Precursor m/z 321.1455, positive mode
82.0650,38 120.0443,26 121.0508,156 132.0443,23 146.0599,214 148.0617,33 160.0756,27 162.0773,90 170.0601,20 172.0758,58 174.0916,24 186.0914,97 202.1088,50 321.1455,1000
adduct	[M+H]+
formula	C17H16N6O
fragments	202.1088 C10H12N5+, 186.0914 C12H12NO+, 172.0758 C11H10NO+, 162.0773 C7H8N5+, 148.0617 C6H6N5+, 146.0599 C9H8NO+, 121.0508 C5H5N4+, 82.0650 C5H8N+
smiles	c1ccc2oc(C3CCCN(c4ccc5nncn5n4)C3)nc2c1
instrument	Orbitrap ID-X
collision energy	NCE 20/60 merged
